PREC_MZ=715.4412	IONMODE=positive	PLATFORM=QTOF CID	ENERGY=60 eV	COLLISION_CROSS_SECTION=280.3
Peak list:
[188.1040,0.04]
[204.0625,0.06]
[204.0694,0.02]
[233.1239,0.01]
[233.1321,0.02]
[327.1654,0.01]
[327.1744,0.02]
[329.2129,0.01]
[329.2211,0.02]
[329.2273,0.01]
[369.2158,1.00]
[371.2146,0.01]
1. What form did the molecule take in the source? [2M+Na]+
2. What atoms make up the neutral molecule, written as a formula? C20H30N2O3
3. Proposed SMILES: CC(C)Oc1ccc(C(=O)N2CCCC2C2CCCCC2(C)O)nc1
